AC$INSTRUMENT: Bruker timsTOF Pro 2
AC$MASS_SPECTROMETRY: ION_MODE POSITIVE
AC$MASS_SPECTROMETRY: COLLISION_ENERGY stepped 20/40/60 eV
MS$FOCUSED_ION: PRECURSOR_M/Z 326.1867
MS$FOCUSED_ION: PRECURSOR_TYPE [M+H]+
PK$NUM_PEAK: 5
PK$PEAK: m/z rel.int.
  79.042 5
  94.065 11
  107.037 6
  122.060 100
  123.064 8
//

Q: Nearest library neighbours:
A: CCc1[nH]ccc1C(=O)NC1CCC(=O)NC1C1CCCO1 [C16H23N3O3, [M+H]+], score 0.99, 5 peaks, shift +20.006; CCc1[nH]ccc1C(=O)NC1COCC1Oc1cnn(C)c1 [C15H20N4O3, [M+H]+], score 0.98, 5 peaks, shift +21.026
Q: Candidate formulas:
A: C19H23N3O2 (+1.2 ppm), C16H27N3O2S (-9.1 ppm), C15H19N9 (+9.5 ppm); 28 CHNOPSFCl formulas within 10 ppm
Q: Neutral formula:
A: C19H23N3O2
Q: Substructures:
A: amide; lactam; benzene ring
Q: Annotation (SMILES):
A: CCc1[nH]ccc1C(=O)NCC1CC(=O)N(C)C1c1ccccc1
